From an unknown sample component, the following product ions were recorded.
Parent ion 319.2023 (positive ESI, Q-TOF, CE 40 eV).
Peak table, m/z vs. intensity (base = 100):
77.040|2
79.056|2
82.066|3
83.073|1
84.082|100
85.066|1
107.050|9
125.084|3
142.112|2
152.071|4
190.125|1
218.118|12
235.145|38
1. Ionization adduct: [M+H]+
2. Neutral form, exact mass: 318.1943
3. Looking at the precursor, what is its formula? C18H27N2O3+
4. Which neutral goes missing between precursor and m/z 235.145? C5H8O
5. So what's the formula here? C18H26N2O3
6. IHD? 7
7. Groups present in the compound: amide, benzene ring, piperidine
8. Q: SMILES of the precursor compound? CC(C)CC(=O)N1CCC(NC(=O)COc2ccccc2)CC1
